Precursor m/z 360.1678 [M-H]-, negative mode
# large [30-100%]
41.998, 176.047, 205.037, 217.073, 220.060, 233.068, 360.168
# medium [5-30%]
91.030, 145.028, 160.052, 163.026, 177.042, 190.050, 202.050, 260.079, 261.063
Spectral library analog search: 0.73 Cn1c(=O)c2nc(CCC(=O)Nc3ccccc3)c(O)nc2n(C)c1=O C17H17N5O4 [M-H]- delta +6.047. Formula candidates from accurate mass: C16H31Cl2F2NO (0.0 ppm), C17H23N5O4 (+0.2 ppm), C11H29Cl2N7O2 (-2.5 ppm); 28 CHNOPSFCl formulas within 5 ppm. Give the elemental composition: C17H23N5O4. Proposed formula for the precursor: C17H22N5O4-. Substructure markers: 41.998 = cyanate. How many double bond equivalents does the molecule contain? 9. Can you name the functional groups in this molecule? amide; pyrimidine. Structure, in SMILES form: Cn1c(=O)c2nc(CCC(=O)NC3CCCCC3)c(=O)[nH]c2n(C)c1=O. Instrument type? Orbitrap ID-X, MSn scans merged into one pseudo-MS2. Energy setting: NCE 20/40/60 merged.
